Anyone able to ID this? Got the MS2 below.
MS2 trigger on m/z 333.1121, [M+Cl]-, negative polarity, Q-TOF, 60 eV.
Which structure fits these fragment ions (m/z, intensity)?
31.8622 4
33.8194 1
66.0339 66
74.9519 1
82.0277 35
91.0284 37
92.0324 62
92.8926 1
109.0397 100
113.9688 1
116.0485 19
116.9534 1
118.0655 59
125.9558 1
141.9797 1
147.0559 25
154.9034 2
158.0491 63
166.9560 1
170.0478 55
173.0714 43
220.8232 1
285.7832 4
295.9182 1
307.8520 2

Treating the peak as [M+Cl]- leaves a neutral of 333.1121 - 34.9694 = 298.1427 Da.
Filtering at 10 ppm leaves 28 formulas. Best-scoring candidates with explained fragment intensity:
C16H18N4O2 -0.9 ppm, 96%
C9H15FN10O +4.2 ppm, 86%
C13H19FN4O3 -4.8 ppm, 89%
C14H17F3N4 +7.3 ppm, 96%
C12H14N10 +8.1 ppm, 82%
Product-ion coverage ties C16H18N4O2 with C14H17F3N4; formula assigned as C16H18N4O2 (-0.9 ppm, RDBE 10).
Proposed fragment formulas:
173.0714 C10H9N2O-, loss of C6H9ClN2O
147.0559 C8H7N2O-, loss of C8H11ClN2O
118.0655 C8H8N-, loss of C8H10ClN3O2
109.0397 C5H5N2O-, loss of C11H13ClN2O
91.0284 C5H3N2-, loss of C11H15ClN2O2
66.0339 C4H4N-, loss of C12H14ClN3O2
These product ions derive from CN1C(=O)CC(CNC(=O)c2ccc[nH]2)C1c1ccncc1, molecular formula C16H18N4O2.
